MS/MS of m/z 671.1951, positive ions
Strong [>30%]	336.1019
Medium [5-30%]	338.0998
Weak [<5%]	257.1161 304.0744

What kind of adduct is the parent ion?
[2M+H]+
Molecular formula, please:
C15H17N3O4S
Precursor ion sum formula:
C30H35N6O8S2+
Instrument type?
Bruker timsTOF Pro 2
CE:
stepped 20/40/60 eV
CCS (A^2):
248.4
